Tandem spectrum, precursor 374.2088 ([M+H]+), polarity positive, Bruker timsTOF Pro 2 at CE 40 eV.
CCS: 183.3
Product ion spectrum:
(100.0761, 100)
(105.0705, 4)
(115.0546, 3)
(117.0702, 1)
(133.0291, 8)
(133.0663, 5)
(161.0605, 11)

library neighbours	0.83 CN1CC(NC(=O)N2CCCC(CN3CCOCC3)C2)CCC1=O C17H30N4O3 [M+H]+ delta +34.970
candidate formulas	C21H23N7 (+0.1 ppm), C20H33ClFNS (+2.4 ppm), C20H27N3O4 (+3.7 ppm); 54 CHNOPSFCl formulas within 10 ppm
formula	C20H27N3O4
smiles	C=CCOc1ccccc1C(=O)N1CCN(C(=O)CN2CCOCC2)CC1
